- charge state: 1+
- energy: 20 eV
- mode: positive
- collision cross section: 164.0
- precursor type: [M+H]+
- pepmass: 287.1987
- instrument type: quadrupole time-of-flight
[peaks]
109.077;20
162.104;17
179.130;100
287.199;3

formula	C15H22N6
smiles	CC(NC1CCCN(c2cccnn2)C1)c1ccnn1C
name	N-[1-(1-methyl-1H-pyrazol-5-yl)ethyl]-1-(pyridazin-3-yl)piperidin-3-amine
